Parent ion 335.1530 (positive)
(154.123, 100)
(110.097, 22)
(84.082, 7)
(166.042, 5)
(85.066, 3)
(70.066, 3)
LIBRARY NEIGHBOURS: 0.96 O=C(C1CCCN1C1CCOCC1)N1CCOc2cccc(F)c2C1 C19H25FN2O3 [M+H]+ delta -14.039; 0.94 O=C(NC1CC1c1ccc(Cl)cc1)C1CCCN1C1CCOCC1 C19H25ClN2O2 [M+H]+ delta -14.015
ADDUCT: [M+H]+
CANDIDATE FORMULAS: C18H23ClN2O2 (+2.7 ppm), C8H21ClF2N8O2 (+3.9 ppm), C13H23ClF4N2O (+6.6 ppm); 54 CHNOPSFCl formulas within 10 ppm
FORMULA: C18H23ClN2O2
PRECURSOR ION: C18H24ClN2O2+
FRAGMENTS: 166.042 C9H9ClN+, 154.123 C9H16NO+, 110.097 C7H12N+, 84.082 C5H10N+
SMILES: O=C(C1CCCN1C1CCOCC1)N1CCc2ccc(Cl)cc21
INSTRUMENT: Bruker timsTOF Pro 2
COLLISION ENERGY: 40 eV
CCS: 180.5
